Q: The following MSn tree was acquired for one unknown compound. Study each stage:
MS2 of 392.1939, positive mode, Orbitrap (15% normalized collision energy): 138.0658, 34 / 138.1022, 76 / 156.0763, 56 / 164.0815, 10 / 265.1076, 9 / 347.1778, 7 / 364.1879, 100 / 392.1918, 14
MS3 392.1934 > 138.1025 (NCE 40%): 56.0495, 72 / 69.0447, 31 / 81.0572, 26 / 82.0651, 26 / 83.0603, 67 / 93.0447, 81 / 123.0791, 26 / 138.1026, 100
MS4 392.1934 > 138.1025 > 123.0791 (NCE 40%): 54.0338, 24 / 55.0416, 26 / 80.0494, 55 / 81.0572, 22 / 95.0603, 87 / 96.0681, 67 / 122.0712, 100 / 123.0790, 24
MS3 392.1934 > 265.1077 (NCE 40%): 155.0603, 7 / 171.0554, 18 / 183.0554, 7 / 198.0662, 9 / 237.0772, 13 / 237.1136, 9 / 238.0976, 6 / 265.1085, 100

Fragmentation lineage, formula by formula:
C19H22N9O+ -(C4H9N5)-> C15H13N4O+
1. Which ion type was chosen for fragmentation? [M+H]+
2. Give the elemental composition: C19H21N9O
3. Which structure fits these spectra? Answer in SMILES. CC1=C(C(=O)Nc2cccc(-c3n[nH]c(C4CC4)n3)c2)C(C)n2nnnc2N1C
